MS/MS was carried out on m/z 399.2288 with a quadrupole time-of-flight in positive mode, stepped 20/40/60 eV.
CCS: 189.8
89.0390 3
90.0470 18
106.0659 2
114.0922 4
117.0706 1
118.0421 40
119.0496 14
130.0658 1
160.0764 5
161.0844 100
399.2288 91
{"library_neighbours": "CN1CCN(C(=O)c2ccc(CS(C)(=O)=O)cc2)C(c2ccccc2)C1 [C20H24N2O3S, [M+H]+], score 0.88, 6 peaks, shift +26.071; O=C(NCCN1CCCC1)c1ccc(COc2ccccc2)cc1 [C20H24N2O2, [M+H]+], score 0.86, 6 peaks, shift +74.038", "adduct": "[M+H]+", "candidate_formulas": "C24H26N6 (-0.9 ppm), C14H32FN6O4P (+2.1 ppm), C23H30N2O4 (+2.4 ppm), C13H32Cl2N10 (+6.7 ppm); 66 CHNOPSFCl formulas within 10 ppm", "formula": "C23H30N2O4", "precursor_ion": "C23H31N2O4+", "fragments": "161.0844 C10H11NO+, 160.0764 C10H10NO+, 119.0496 C8H7O+, 118.0421 C8H6O+, 90.0470 C7H6+", "smiles": "COc1ccc(OCCNC(=O)c2ccc(CN3CC(C)OC(C)C3)cc2)cc1"}
